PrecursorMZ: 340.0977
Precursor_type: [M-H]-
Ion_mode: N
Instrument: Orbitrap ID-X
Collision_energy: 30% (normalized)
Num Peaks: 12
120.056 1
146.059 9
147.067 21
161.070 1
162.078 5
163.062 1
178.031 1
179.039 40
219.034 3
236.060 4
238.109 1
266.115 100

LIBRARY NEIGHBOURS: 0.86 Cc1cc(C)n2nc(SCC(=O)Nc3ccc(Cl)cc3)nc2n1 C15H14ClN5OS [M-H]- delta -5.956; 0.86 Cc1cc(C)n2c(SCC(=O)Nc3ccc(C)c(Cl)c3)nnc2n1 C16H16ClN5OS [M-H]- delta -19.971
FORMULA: C15H15N7OS
SMILES: Cc1cc(C)n2nc(SCC(=O)NN=Cc3cccnc3)nc2n1
